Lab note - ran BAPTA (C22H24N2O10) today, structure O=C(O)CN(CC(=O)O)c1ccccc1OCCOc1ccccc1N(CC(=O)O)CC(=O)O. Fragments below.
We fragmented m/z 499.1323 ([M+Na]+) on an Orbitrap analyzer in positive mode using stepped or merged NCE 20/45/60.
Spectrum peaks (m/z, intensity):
mid-size peaks (5-30%)	144.042 [C7H7NNaO+]; 293.127; 180.051; 148.076 [C9H10NO+]; 307.143; 248.054; 164.107 [C10H14NO+]; 265.082; 157.050; 325.117; 274.069 [C12H13NNaO5+]
big peaks (above 30% of base peak)	499.131 [C22H24N2NaO10+]; 159.066; 145.050; 441.129 [C22H21N2O8+]; 383.123 [C20H19N2O6+]
